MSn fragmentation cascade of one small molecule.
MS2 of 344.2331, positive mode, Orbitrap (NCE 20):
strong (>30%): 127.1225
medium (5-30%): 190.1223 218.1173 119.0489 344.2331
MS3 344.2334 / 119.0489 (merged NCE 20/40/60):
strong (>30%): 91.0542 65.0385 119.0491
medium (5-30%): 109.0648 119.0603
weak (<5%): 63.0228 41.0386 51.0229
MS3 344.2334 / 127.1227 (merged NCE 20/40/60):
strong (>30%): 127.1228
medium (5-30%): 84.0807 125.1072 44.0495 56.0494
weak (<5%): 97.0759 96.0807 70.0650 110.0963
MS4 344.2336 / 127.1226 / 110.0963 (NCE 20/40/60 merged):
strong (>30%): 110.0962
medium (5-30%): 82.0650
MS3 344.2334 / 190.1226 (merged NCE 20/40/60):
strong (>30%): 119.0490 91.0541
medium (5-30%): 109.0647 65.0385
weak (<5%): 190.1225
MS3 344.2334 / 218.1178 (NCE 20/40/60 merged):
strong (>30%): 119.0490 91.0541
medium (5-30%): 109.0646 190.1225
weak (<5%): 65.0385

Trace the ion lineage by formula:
C20H30N3O2+, minus C12H23N3O gives C8H7O+
C20H30N3O2+, minus C13H15NO2 gives C7H15N2+, minus H3N gives C7H12N+
C20H30N3O2+, minus C8H14N2O gives C12H16NO+
C20H30N3O2+, minus C7H14N2 gives C13H16NO2+
Adduct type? [M+H]+. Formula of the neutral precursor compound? C20H29N3O2. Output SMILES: C1CCN2CCN(C(=O)C(NC(=O)c3ccc(C)cc3)C(C)C)CC12.
